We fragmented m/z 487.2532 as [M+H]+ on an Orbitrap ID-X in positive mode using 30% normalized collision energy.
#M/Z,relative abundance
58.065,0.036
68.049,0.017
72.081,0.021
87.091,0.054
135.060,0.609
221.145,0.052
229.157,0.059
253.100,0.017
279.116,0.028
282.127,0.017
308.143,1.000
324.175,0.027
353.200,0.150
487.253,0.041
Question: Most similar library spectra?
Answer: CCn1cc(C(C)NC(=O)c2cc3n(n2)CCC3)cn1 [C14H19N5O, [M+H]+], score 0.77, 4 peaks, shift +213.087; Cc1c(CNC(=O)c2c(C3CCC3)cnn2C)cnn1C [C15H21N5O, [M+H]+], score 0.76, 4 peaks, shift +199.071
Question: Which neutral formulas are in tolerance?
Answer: C26H35FN4O2S (-1.1 ppm), C19H35FN10S2 (-2.5 ppm), C16H36F2N10OS2 (-4.9 ppm); 92 CHNOPSFCl formulas within 5 ppm
Question: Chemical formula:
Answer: C26H35FN4O2S
Question: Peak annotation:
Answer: 353.200 C17H29N4O2S+; 308.143 C15H22N3O2S+; 221.145 C13H18FN2+; 135.060 C9H8F+; 87.091 C4H11N2+; 58.065 C3H8N+
Question: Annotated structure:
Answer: CN(C)C1CN(C2CCc3cccc(F)c32)CC1c1ccc(N2CCN(S(C)(=O)=O)CC2)cc1
